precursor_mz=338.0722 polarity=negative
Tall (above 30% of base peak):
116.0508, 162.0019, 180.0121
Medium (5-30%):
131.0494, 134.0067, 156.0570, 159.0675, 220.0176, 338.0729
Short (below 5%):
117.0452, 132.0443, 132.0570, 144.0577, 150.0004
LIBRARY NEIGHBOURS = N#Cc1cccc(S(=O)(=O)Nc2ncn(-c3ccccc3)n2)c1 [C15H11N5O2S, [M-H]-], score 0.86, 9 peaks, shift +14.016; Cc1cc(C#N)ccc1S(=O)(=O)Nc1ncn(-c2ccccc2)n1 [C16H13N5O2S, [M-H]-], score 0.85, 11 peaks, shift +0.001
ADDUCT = [M-H]-
FORMULA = C16H13N5O2S
SMILES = Cc1ccc(C#N)cc1S(=O)(=O)Nc1ncn(-c2ccccc2)n1
INSTRUMENT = Bruker timsTOF Pro 2
COLLISION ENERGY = 40 eV
CCS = 175.8
